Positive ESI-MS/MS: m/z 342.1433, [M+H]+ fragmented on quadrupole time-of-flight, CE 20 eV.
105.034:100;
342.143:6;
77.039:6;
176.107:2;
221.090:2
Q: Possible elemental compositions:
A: C10H23N5O6S (-2.6 ppm), C16H18F3N3O2 (+2.7 ppm), C15H29Cl2NOS (+3.9 ppm); 57 CHNOPSFCl formulas within 10 ppm
Q: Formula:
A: C16H18F3N3O2
Q: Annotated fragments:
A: 105.034 C7H5O+; 77.039 C6H5+
Q: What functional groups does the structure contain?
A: amide; benzene ring; trifluoromethyl
Q: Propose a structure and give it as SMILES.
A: CC(C)C(NC(=O)c1ccccc1)c1nc(CCC(F)(F)F)no1
